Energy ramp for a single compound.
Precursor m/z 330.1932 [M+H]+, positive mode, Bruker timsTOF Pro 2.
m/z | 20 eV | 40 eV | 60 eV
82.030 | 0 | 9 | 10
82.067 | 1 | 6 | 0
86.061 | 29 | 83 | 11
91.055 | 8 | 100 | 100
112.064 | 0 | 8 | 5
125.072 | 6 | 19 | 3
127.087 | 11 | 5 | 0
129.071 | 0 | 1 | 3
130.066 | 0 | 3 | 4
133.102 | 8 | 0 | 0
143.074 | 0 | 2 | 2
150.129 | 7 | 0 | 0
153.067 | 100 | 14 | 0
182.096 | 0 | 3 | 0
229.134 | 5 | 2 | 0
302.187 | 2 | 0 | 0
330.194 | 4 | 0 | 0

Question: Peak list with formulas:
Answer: 91.055 C7H7+, 86.061 C4H8NO+
Question: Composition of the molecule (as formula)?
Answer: C17H23N5O2
Question: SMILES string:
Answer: CCC(CNC(=O)c1cn(CC(=O)N(C)C)nn1)c1ccccc1
